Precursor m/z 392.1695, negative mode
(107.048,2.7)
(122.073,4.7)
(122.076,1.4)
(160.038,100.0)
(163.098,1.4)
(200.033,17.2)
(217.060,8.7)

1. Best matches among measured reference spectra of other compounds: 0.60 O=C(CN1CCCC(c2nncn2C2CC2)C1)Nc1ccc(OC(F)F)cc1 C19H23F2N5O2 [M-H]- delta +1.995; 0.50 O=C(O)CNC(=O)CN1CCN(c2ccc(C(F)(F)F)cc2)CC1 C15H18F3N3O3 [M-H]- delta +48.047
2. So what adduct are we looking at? [M-H]-
3. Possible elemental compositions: C10H29Cl2N9O3 (-0.7 ppm), C19H22F3N5O (-2.2 ppm), C13H27ClF3N5O3 (+3.4 ppm); 85 CHNOPSFCl formulas within 10 ppm
4. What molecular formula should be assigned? C19H22F3N5O
5. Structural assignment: O=C(CN1CCCC(c2nncn2C2CC2)C1)Nc1cccc(C(F)(F)F)c1
6. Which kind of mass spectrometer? Bruker timsTOF Pro 2
7. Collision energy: 60 eV
8. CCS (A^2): 187.7
